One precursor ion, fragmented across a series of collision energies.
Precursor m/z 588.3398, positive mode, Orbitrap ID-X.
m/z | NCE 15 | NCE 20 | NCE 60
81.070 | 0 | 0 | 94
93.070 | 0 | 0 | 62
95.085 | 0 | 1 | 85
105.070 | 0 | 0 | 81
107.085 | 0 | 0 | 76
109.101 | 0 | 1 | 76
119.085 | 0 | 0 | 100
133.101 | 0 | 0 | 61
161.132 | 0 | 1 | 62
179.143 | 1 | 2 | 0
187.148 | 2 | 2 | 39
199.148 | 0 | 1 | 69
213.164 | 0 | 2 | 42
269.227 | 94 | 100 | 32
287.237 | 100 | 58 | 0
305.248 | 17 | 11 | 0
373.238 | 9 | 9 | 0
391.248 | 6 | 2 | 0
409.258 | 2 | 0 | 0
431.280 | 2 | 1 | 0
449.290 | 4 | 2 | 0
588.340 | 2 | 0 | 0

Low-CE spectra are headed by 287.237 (C20H31O+); high-CE spectra are headed by 119.085 (C9H11+).
1. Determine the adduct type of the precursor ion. [M+NH4]+
2. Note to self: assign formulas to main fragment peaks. 305.248 C20H33O2+; 287.237 C20H31O+; 269.227 C20H29+; 213.164 C16H21+; 199.148 C15H19+; 187.148 C14H19+; 161.132 C12H17+; 133.101 C10H13+
3. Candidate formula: C29H46O11
4. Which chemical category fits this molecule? Terpene glycosides
5. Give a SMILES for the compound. C=C1C(OC2OC(CO)C(O)C(O)C2O)CC2C(C)(C)C(O)CCC2(C)C1CCC(C)=CCOC(=O)CC(=O)O
